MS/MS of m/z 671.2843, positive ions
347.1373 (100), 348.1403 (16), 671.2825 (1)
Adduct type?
[2M+Na]+
Which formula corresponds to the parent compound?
C19H20N2O3
Instrument:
Bruker timsTOF Pro 2
Collision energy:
stepped 20/40/60 eV
CCS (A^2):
264.1
